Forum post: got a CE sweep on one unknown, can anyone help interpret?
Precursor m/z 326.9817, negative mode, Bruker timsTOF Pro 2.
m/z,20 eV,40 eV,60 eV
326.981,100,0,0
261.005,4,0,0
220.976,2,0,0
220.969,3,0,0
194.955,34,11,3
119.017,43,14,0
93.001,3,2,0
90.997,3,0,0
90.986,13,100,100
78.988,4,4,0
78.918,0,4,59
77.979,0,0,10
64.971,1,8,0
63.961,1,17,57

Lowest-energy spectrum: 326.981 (C12H12BrN2O2S-) on top. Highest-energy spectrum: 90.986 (C2H3O2S-) on top.
Which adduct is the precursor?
[M-H]-
Which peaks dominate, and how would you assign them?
194.955 C7H4BrN2-, 119.017 C4H7O2S-, 90.986 C2H3O2S-, 78.918 Br-, 63.961 O2S-
Which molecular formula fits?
C12H13BrN2O2S
Identify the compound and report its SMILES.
N#Cc1cc(Br)ccc1NCC1CCCS1(=O)=O
